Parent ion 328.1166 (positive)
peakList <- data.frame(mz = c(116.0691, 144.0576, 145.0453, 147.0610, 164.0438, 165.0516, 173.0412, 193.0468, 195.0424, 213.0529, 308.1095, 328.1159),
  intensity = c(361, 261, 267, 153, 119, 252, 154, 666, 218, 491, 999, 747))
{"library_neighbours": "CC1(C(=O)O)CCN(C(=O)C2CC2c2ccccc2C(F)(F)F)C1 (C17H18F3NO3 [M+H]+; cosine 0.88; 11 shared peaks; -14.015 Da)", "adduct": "[M+H]+", "formula": "C16H16F3NO3", "fragments": "308.1095 C16H16F2NO3+, 213.0529 C11H8F3O+, 116.0691 C5H10NO2+", "neutral_losses": "FH (hydrogen fluoride) to 308.1095", "smiles": "O=C(O)C1CCN(C(=O)C2CC2c2ccccc2C(F)(F)F)C1", "name": "1-{2-[2-(trifluoromethyl)phenyl]cyclopropanecarbonyl}pyrrolidine-3-carboxylic acid", "instrument": "Bruker timsTOF Pro 2", "collision_energy": "stepped 20/40/60 eV", "ccs": "167.5"}
